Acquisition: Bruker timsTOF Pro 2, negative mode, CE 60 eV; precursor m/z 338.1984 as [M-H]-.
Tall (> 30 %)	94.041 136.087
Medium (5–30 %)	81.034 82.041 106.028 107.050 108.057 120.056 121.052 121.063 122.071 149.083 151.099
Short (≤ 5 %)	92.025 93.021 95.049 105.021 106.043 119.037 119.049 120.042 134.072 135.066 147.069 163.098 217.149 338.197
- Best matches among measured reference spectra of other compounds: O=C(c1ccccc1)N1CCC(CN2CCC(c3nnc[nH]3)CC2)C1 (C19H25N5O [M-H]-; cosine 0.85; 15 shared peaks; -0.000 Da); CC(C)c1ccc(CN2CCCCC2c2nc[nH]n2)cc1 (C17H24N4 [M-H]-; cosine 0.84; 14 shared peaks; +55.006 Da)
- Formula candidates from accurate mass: C19H25N5O (-0.7 ppm), C19H33NS2 (+0.7 ppm), C15H33NO5S (-6.7 ppm), C14H31FN3O3P (-8.9 ppm); 20 CHNOPSFCl formulas within 10 ppm
- Which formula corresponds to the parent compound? C19H25N5O
- Formula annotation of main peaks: 151.099 C7H11N4-; 149.083 C7H9N4-; 136.087 C7H10N3-; 120.056 C6H6N3-; 108.057 C5H6N3-; 107.050 C7H7O-; 94.041 C4H4N3-; 81.034 C5H5O-
- Write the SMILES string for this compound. O=C(c1ccccc1)N1CCC(CN2CCCC(c3nnc[nH]3)C2)C1
